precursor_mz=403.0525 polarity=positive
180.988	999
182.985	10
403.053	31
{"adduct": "[M+H]+", "formula": "C19H15ClN2O4S", "smiles": "c12c(C(=O)OCC)c(C)oc1ncn(Cc1sc3ccccc3c1Cl)c2=O", "name": "ethyl 3-[(3-chloro-1-benzothiophen-2-yl)methyl]-6-methyl-4-oxo-3H,4H-furo[2,3-d]pyrimidine-5-carboxylate", "instrument": "Bruker timsTOF Pro 2", "collision_energy": "20 eV", "ccs": "190.5"}
